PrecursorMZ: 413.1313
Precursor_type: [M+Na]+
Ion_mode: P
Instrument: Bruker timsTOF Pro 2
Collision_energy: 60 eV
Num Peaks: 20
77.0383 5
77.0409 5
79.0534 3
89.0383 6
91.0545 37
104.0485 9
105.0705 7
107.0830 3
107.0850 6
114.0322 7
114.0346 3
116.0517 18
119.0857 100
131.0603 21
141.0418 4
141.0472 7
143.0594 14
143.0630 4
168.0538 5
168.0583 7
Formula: C20H23FN2O3S
Smiles: CS(=O)(=O)Nc1ccc(F)cc1C(=O)N1CCC(Cc2ccccc2)CC1
